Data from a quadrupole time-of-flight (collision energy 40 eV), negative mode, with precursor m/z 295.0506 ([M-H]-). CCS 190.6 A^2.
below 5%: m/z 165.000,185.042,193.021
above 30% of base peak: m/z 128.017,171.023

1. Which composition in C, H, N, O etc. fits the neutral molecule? C11H12N4O4S
2. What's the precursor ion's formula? C11H11N4O4S-
3. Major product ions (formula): 171.023 C6H7N2O2S-, 128.017 C5H6NOS-
4. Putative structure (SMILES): COCc1nc(C(=O)Nc2ccn(CC(=O)O)n2)cs1
